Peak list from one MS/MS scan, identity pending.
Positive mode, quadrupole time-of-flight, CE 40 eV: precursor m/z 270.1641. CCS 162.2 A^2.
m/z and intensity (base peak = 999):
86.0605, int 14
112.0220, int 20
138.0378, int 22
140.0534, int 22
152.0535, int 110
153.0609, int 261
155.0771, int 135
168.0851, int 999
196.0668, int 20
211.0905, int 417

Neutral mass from [M+H]+: 270.1641 - 1.0073 = 269.1568 Da.
Entry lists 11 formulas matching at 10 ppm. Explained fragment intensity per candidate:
C13H23N3OS +2.4 ppm, 100%
C12H25ClFNO2 +3.9 ppm, 22%
C11H25FNO3P +4.5 ppm, 22%
C10H21F2N3O3 +6.4 ppm, 1%
C15H24ClNO +8.1 ppm, 1%
Only C13H23N3OS explains m/z 168.0851, assigning it to C9H14NS+; C12H25ClFNO2 does not.
C13H23N3OS was retained as the molecular formula: +2.4 ppm, RDBE 4, best fragment agreement.
Assign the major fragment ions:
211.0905 C10H15N2OS+, loss of C3H9N
168.0851 C9H14NS+, loss of C4H10N2O
155.0771 C8H13NS+, loss of C5H11N2O
153.0609 C8H11NS+, loss of C5H13N2O
152.0535 C8H10NS+, loss of C5H14N2O
Identified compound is 1-[2-(4-tert-butyl-1,3-thiazol-2-yl)ethyl]-3-ethyl-3-methylurea; C13H23N3OS; CCN(C)C(=O)NCCc1nc(C(C)(C)C)cs1
